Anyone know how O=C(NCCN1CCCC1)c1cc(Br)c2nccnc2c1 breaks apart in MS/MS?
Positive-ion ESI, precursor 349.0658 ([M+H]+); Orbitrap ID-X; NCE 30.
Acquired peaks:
strong (>30%): 277.993 [C11H9BrN3O+]
medium (5-30%): 72.081 [C4H10N+] 234.950 [C9H4BrN2O+] 349.066 [C15H18BrN4O+]
weak (<5%): 98.096 [C6H12N+]
